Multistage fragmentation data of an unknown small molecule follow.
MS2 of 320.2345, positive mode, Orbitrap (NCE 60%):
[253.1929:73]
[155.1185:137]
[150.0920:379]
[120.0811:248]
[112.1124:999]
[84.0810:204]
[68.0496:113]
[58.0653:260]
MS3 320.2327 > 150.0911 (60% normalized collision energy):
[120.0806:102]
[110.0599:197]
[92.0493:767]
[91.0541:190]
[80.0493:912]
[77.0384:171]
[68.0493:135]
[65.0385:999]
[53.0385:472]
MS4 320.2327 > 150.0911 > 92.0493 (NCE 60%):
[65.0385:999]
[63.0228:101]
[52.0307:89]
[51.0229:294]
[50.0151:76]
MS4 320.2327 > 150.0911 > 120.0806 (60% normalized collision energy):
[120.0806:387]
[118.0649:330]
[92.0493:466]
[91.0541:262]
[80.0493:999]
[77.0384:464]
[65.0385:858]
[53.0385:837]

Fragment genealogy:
C18H30N3O2+ -(C9H18N2O)-> C9H12NO+ -(C3H6O)-> C6H6N+
C18H30N3O2+ -(C9H18N2O)-> C9H12NO+ -(CH2O)-> C8H10N+
{"adduct": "[M+H]+", "formula": "C18H29N3O2", "smiles": "n1(C2(CC(=O)NCC3CCCN3CC)CCOCC2)cccc1"}
